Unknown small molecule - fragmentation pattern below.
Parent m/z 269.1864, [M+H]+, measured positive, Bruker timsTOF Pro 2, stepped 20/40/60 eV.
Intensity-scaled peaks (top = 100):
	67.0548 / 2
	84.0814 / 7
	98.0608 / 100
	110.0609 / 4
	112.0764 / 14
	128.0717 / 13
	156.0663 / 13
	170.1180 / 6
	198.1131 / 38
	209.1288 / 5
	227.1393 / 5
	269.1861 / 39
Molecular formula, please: C14H24N2O3. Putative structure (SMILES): CC(C)OC(=O)C1CCN(C(=O)N2CCCC2)CC1.
